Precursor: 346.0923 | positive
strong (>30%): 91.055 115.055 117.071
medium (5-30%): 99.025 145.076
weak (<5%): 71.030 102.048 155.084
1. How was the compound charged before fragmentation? [M+H]+
2. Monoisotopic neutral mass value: 345.0846
3. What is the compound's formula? C15H17F2NO4S
4. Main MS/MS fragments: 115.055 C6H8FO+, 91.055 C7H7+, 71.030 C4H4F+
5. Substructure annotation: carboxylic acid, sulfonamide, benzene ring, piperidine
6. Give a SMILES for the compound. O=C(O)C1CN(S(=O)(=O)c2ccc3c(c2)CCC3)CCC1(F)F
7. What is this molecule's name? 1-(2,3-dihydro-1H-indene-5-sulfonyl)-4,4-difluoropiperidine-3-carboxylic acid
8. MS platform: Bruker timsTOF Pro 2
9. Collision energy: 60 eV
10. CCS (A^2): 171.2
